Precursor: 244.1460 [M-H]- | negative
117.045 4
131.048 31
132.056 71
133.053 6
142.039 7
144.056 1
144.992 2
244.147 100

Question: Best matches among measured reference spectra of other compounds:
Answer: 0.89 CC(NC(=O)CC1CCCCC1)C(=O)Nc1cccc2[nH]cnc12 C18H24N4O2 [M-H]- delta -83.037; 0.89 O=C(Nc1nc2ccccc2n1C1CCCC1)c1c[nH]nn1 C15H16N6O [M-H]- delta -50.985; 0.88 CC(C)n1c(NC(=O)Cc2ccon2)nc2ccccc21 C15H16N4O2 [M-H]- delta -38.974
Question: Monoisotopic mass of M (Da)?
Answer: 245.1528
Question: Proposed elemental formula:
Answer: C14H19N3O
Question: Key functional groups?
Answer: benzene ring, imidazole
Question: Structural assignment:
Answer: CC1OCCC1CCNc1nc2ccccc2[nH]1
Question: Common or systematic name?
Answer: N-[2-(2-methyloxolan-3-yl)ethyl]-1H-1,3-benzodiazol-2-amine
Question: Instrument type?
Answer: Bruker timsTOF Pro 2
Question: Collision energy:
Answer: 20/40/60 eV combined
Question: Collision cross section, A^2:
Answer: 172.7
